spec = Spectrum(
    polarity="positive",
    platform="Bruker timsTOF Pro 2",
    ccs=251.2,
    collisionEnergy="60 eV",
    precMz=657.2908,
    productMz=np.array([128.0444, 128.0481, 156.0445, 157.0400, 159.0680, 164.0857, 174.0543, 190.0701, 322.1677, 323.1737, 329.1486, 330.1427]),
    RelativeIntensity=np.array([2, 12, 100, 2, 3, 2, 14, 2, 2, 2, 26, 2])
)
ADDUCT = [2M+H]+
FORMULA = C18H20N2O4
SMILES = C(CN(CC1CCCO1)C(=O)c1cncc2ccccc12)C(=O)O
